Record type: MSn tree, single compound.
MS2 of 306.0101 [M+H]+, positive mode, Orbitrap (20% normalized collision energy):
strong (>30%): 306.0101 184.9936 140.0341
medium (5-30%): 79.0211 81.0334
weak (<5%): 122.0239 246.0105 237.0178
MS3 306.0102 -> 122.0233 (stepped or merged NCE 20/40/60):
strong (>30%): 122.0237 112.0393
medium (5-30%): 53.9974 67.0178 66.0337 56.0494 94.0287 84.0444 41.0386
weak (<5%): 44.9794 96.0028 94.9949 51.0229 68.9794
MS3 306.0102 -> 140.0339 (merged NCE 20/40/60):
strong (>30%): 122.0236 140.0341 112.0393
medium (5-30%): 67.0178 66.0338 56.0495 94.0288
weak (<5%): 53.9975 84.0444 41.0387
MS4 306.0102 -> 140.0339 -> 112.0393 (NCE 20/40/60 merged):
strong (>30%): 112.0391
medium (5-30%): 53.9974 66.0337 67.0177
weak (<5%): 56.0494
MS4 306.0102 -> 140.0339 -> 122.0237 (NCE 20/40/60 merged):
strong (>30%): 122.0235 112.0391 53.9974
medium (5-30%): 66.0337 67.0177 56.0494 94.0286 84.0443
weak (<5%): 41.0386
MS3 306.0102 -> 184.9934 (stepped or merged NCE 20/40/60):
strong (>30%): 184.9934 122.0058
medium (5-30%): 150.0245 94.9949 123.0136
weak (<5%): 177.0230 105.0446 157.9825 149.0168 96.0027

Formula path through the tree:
C13H9ClN3O2S+ -(C7H5ClN2S)-> C6H4NO2+
C13H9ClN3O2S+ -(C6H3NO2)-> C7H6ClN2S+
- Give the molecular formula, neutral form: C13H8ClN3O2S
- Give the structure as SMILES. c12nc(NC(=O)c3ccc[nH]c3=O)sc1cccc2Cl
